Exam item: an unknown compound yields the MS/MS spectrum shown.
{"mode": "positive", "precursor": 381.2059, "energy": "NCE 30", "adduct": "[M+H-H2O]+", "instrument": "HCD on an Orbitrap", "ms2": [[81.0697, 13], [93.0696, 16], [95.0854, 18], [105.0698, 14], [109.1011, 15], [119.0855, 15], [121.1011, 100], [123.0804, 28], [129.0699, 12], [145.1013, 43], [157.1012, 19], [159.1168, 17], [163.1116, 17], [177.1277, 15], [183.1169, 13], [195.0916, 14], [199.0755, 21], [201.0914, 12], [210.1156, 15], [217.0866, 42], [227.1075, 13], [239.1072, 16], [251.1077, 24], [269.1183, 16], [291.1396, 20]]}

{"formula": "C24H30O5", "class": "Lipids and lipid-like molecules > Fatty Acyls > Fatty alcohols", "groups": "carboxylic acid, alcohol, benzene ring, alkyne", "smiles": "C(C#CC)C(C)C(O)C=CC1C(O)CC2Oc3c(CCCC(=O)O)cccc3C21", "name": "beraprost"}
